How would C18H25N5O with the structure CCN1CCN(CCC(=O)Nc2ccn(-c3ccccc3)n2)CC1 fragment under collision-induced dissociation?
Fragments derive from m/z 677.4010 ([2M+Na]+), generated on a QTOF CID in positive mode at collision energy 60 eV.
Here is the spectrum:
strong (>30%): 236.0808 350.1957
weak (<5%): 127.1229 224.0806
CCS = 266.0
